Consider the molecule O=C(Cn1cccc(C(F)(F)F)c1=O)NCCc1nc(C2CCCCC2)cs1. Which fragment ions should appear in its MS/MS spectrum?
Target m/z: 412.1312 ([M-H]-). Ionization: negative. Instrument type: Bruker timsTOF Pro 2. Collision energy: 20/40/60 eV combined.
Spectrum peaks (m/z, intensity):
msms <- data.frame(mz = c(108.0250, 136.0197, 156.0262, 162.0169, 176.0325, 219.0382, 412.1306),
  intensity = c(0.26, 0.31, 0.63, 0.12, 1.00, 0.18, 0.96),
  assignment = c(NA, NA, "C7H4F2NO-", "C6H3F3NO-", "C7H5F3NO-", "C8H6F3N2O2-", "C19H21F3N3O2S-"))
CCS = 207.9
